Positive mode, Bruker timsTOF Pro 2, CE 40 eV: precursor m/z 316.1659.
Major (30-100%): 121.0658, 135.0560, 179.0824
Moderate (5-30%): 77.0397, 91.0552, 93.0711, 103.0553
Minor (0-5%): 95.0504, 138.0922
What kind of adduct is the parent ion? [M+H]+
Which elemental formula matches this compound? C17H21N3O3
What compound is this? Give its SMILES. CC1Cc2c(C(=O)N3CCCc4occc4C3)n[nH]c2C(C)O1
